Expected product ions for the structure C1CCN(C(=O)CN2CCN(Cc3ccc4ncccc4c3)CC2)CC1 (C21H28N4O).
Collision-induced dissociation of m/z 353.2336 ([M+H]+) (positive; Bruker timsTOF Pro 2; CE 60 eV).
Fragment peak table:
Big peaks [> 30 %]: 142.0659 [C10H8N+] | Mid-size peaks [5–30 %]: 115.0548, 141.0579 [C10H7N+] | Small peaks [≤ 5 %]: 97.0766 [C5H9N2+], 116.0514, 156.0813 [C11H10N+]
